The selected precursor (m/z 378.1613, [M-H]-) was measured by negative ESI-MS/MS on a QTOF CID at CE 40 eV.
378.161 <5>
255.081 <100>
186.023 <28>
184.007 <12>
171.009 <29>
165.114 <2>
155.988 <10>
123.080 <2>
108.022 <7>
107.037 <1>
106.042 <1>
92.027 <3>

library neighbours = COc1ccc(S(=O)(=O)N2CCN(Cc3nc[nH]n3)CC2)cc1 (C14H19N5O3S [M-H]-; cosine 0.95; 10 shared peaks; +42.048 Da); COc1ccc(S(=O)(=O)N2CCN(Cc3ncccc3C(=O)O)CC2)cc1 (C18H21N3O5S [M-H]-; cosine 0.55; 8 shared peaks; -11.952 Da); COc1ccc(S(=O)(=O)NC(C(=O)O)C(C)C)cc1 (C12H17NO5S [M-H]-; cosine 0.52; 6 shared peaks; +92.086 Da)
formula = C17H25N5O3S
smiles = O(C)c1ccc(S(=O)(=O)N2CCN(Cc3n[nH]c(C(C)C)n3)CC2)cc1
